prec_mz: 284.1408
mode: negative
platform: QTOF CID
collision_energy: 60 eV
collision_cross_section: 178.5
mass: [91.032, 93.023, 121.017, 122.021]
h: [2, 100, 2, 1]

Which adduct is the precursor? [M-H]-. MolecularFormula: C16H19N3O2. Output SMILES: Cc1cccnc1C(NC(=O)c1ccc(O)nc1)C(C)C.
